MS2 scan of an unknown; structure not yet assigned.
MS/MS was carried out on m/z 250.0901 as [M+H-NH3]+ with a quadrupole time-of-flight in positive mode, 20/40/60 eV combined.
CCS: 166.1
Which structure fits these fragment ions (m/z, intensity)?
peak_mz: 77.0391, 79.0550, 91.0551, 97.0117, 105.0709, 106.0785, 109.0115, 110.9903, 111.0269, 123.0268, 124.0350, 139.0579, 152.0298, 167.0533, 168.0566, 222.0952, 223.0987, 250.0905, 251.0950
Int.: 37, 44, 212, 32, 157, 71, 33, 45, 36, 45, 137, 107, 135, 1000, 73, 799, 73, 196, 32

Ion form [M+H-NH3]+; neutral M computed as 250.0901 + 16.0193 = 266.1094.
Neutral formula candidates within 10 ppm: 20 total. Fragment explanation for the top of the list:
C13H18N2O2S +1.8 ppm, 94%
C10H19FN2O3S -2.5 ppm, 68%
C8H19ClN6S +5.0 ppm, 68%
C10H16F2N2O4 +5.9 ppm, 43%
Annotation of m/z 222.0952 as C12H16NOS+ requires C13H18N2O2S; C8H19ClN6S cannot supply it.
C13H18N2O2S explains the most fragment signal, so it is taken as the formula (+1.8 ppm, 6 rings plus double bonds).
MS2 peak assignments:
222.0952 C12H16NOS+, loss of carbon monoxide (CO)
167.0533 C9H11OS+, loss of C4H5NO
152.0298 C8H8OS+, loss of C5H8NO
139.0579 C8H11S+, loss of C5H5NO2
124.0350 C7H8S+, loss of C6H8NO2
123.0268 C7H7S+, loss of C6H9NO2
110.9903 C5H3OS+, loss of C8H13NO
Annotated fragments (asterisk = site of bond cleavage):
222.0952 *C1(NC(=O)c2ccc(C(C)(C)C)s2)CC1
167.0533 *C(=O)c1ccc(C(C)(C)C)s1
139.0579 *c1ccc(C(C)(C)C)s1
110.9903 *C(=O)c1ccc(*)s1
Taken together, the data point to O=C(NC1(C(N)=O)CC1)c1ccc(C(C)(C)C)s1 (C13H18N2O2S).
